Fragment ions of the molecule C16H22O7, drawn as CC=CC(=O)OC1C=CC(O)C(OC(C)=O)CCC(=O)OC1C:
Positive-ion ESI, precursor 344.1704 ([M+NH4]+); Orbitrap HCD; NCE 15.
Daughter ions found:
strong (>30%): 181.0862
medium (5-30%): 85.0285 97.0649 121.0649 163.0755 241.1073 267.1230 309.1336 327.1444
weak (<5%): 69.0335 135.0806 139.0755
